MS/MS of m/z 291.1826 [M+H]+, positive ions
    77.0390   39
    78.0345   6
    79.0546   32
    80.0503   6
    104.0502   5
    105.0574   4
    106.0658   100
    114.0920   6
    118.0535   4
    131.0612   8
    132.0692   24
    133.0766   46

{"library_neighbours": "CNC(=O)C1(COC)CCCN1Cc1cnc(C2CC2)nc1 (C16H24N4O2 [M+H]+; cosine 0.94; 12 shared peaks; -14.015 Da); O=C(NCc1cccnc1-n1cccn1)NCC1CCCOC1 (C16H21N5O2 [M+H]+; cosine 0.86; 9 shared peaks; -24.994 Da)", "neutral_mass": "290.1743", "candidate_formulas": "C12H23FN4O3 (-0.3 ppm), C8H22N10S (+1.2 ppm), C13H27N2O3P (-2.1 ppm), C15H22N4O2 (+3.6 ppm), C14H26O6 (+8.2 ppm); 13 CHNOPSFCl formulas within 10 ppm", "formula": "C15H22N4O2", "fragments": "133.0766 C8H9N2+, 106.0658 C7H8N+, 79.0546 C6H7+", "smiles": "COCC1(C(N)=O)CCCN1Cc1cnc(C2CC2)nc1", "instrument": "Bruker timsTOF Pro 2", "collision_energy": "60 eV", "ccs": "173.0"}
